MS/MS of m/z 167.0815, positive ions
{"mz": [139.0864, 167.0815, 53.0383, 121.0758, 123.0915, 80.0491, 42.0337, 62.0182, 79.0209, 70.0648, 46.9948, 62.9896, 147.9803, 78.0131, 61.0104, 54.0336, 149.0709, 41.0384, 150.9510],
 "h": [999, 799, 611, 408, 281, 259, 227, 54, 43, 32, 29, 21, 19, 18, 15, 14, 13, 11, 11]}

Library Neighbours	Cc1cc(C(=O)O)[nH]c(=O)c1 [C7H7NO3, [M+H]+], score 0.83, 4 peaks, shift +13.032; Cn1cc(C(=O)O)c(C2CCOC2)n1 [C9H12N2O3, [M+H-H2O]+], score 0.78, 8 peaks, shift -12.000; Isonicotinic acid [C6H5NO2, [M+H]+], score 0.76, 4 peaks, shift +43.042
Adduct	[M+H]+
Formula	C8H10N2O2
Class	Organoheterocyclic compounds / Diazines
Smiles	Cc1nc(C)c(C(=O)O)nc1C
Instrument	Orbitrap ID-X
Collision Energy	NCE 15/20/30/60 merged
